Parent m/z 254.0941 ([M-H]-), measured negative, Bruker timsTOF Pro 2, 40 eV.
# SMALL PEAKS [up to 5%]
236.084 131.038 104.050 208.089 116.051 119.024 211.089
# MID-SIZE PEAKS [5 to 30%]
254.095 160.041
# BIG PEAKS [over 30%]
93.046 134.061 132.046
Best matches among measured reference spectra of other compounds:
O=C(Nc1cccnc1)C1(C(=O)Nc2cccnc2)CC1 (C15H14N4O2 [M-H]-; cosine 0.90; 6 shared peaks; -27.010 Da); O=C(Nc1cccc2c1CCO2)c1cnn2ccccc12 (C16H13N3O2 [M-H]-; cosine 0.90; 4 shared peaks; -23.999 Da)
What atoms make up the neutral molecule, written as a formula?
C14H13N3O2
Precursor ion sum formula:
C14H12N3O2-
Annotate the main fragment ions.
236.084 C14H10N3O-; 160.041 C9H6NO2-; 134.061 C8H8NO-; 132.046 C8H6NO-; 93.046 C5H5N2-
Resolved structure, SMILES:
O=C(Nc1cccnc1)c1cc2c([nH]c1=O)CCC2
